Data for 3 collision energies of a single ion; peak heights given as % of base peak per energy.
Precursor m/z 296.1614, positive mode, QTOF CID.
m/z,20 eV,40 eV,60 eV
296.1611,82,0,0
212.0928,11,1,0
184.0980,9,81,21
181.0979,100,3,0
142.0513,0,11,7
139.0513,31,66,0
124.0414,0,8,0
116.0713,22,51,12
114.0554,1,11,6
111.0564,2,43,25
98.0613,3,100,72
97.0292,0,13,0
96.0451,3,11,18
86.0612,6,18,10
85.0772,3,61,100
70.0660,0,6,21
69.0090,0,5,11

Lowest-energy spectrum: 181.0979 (C9H13N2O2+) on top. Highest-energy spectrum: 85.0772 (C4H9N2+) on top.
Which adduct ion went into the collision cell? [M+H]+. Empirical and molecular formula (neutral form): C14H21N3O4. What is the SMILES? CCCc1noc(CCCC(=O)N2CCC(C(=O)O)C2)n1.
